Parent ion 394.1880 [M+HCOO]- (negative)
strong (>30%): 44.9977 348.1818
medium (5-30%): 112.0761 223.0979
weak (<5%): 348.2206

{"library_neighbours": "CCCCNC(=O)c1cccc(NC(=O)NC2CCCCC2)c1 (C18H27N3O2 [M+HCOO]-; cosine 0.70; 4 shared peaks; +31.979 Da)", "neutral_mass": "349.1903", "candidate_formulas": "C12H27N7O3S (+0.5 ppm), C20H23N5O (-1.3 ppm), C12H25ClFN9 (-2.1 ppm), C17H24FN5O2 (-4.6 ppm); 14 CHNOPSFCl formulas within 5 ppm", "formula": "C20H23N5O", "fragments": "348.1818 C20H22N5O-, 223.0979 C13H11N4-, 112.0761 C6H10NO-", "neutral_losses": "CH2O2 (formic acid from the adduct) to 348.1818", "groups": "amide; benzene ring; imidazole", "smiles": "Cc1ccc(-c2nc3cnccn3c2NCCC(=O)NCC2CC2)cc1", "name": "N-(CYCLOPROPYLMETHYL)-3-{[2-(4-METHYLPHENYL)IMIDAZO[1,2-A]PYRAZIN-3-YL]AMINO}PROPANAMIDE", "instrument": "Orbitrap ID-X", "collision_energy": "NCE 20"}
